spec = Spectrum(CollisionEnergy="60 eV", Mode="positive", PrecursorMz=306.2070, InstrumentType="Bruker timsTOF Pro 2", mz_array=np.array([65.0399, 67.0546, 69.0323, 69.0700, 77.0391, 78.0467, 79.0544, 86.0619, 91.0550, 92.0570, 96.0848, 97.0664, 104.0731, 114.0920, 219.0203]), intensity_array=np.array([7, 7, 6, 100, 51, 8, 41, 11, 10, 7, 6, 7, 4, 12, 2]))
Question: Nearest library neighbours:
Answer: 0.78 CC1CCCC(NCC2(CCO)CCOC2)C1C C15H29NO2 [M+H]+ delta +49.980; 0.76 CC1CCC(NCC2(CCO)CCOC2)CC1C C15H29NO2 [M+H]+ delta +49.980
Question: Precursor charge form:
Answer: [M+H]+
Question: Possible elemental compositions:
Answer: C11H27N7OS (-0.2 ppm), C18H27NO3 (+2.1 ppm), C16H24FN5 (-6.1 ppm); 10 CHNOPSFCl formulas within 10 ppm
Question: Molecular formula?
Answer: C18H27NO3
Question: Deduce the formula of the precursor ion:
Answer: C18H28NO3+
Question: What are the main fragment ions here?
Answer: 79.0544 C6H7+; 77.0391 C6H5+; 69.0700 C5H9+
Question: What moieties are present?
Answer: ester; amide; alkyne
Question: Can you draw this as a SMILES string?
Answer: C#CCC1(COC(=O)CC(C)NC(=O)C2CCCC2)CCC1
